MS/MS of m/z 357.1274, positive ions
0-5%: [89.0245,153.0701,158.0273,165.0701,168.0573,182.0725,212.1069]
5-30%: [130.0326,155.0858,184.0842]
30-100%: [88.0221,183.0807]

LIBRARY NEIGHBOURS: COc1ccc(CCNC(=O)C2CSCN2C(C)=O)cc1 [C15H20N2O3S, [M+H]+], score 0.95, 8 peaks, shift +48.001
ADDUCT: [M+H]+
CANDIDATE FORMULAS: C19H20N2O3S (+1.9 ppm), C16H18F2N2O5 (+4.9 ppm), C21H21ClO3 (+6.2 ppm), C13H25O9P (-9.8 ppm); 101 CHNOPSFCl formulas within 10 ppm
FORMULA: C19H20N2O3S
FRAGMENTS: 183.0807 C13H11O+; 168.0573 C12H8O+; 165.0701 C13H9+; 155.0858 C12H11+; 130.0326 C5H8NOS+; 88.0221 C3H6NS+
RDBE: 11
SMILES: CC(=O)N1CSCC1C(=O)NCc1cccc(Oc2ccccc2)c1
NAME: (4R)-3-acetyl-N-[(3-phenoxyphenyl)methyl]-1,3-thiazolidine-4-carboxamide
INSTRUMENT: Bruker timsTOF Pro 2
COLLISION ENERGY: 40 eV
CCS: 182.7
